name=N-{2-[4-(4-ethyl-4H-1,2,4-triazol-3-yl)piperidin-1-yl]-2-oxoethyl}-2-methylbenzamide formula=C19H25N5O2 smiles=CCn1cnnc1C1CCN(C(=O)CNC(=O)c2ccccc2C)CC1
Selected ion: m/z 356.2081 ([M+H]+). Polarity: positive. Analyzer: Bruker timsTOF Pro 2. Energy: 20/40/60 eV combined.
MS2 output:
MZ;Abundance %
82.066;3
91.055;15
98.072;2
119.049;20
136.087;3
153.114;2
164.119;3
179.130;2
181.145;100
221.140;3
356.209;15
CCS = 183.3
